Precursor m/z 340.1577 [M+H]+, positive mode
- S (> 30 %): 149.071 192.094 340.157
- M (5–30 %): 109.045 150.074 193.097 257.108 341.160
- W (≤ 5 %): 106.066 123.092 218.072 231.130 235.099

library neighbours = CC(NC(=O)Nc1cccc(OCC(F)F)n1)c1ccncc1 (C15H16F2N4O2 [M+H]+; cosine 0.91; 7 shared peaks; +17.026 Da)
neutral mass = 339.1495
formula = C18H18FN5O
precursor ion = C18H19FN5O+
fragments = 218.072 C11H9FN3O+, 192.094 C10H11FN3+, 149.071 C8H9N2O+, 109.045 C7H6F+
diagnostic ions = 109.045 = fluorobenzyl
smiles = CC(NC(=O)Nc1ccnn1Cc1ccccc1F)c1ccncc1
instrument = Bruker timsTOF Pro 2
collision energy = 20 eV
ccs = 180.3
